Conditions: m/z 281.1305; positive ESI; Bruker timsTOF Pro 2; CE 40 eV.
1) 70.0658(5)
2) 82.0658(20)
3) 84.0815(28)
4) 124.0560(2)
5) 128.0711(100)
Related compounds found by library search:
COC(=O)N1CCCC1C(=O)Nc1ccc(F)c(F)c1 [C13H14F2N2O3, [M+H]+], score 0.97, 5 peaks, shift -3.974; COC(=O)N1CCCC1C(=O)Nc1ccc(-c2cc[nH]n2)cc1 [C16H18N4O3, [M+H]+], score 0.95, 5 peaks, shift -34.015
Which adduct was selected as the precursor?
[M+H]+
Exact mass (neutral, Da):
280.1223
Formula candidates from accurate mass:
C14H17FN2O3 (+3.2 ppm), C10H16N8S (+4.9 ppm), C12H14F2N6 (-5.6 ppm), C9H18ClFN6O (+6.3 ppm); 25 CHNOPSFCl formulas within 10 ppm
Formula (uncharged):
C14H17FN2O3
Parent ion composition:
C14H18FN2O3+
Label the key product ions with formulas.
128.0711 C6H10NO2+, 84.0815 C5H10N+, 82.0658 C5H8N+, 70.0658 C4H8N+
In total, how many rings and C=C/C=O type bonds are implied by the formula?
7
Enter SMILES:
COC(=O)N1CCCC1C(=O)Nc1ccc(F)cc1C
